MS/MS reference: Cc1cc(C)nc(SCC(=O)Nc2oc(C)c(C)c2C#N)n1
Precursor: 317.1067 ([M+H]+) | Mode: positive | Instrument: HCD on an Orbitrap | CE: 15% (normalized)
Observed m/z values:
153.0479	6%
181.0429	29%
300.0802	100%
317.1060	8%
